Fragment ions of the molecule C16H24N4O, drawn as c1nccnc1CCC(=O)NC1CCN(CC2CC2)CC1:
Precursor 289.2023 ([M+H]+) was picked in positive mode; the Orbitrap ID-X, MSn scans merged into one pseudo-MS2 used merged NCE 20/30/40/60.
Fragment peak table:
Product m/z = 52.0182,53.0386,54.0338,55.0541,56.0493,79.0290,80.0494,84.0805,85.0644,97.0396,106.0525,107.0602,134.0711,135.0550,138.1275,155.1540,177.1386,235.1553,289.2024
Height = 23,10,4,31,3,3,9,9,2,29,3,90,2,100,26,3,4,2,99
